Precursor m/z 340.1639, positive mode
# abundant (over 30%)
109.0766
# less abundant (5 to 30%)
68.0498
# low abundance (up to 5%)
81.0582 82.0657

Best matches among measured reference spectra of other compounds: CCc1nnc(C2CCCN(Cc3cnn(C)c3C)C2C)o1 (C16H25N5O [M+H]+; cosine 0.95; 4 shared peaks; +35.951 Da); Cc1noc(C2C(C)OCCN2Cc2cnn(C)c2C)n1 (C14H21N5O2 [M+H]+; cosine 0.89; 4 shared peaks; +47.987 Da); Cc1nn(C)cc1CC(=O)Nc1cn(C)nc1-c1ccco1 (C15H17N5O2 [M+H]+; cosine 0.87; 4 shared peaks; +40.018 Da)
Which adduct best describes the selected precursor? [M+H]+
Which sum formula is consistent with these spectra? C17H20F3N3O
Exercise: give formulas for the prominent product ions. 109.0766 C6H9N2+; 82.0657 C5H8N+; 68.0498 C4H6N+
Equivalents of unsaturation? 8
Structural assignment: Cc1c(CN2CCOC(c3ccccc3C(F)(F)F)C2)cnn1C
Compound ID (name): 4-[(1,5-dimethyl-1H-pyrazol-4-yl)methyl]-2-[2-(trifluoromethyl)phenyl]morpholine
MS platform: Bruker timsTOF Pro 2
Energy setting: 60 eV
Collision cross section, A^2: 175.5
